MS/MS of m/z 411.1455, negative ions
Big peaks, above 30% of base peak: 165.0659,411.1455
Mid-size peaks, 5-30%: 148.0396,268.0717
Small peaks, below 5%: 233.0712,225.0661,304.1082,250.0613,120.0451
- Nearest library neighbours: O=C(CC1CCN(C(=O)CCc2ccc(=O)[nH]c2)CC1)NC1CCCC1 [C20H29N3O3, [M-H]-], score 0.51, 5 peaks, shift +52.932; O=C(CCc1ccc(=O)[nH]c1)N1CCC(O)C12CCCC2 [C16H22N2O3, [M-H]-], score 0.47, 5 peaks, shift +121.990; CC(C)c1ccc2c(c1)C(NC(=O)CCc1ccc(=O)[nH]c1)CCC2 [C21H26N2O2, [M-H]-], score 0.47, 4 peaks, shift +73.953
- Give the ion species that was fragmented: [M-H]-
- Molecular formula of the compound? C24H20N4O3
- Can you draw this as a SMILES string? O=C(CN1C(=O)c2cccnc2Oc2ccccc21)NCCc1c[nH]c2ccccc12
- Instrument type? Orbitrap ID-X
- Energy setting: NCE 20%
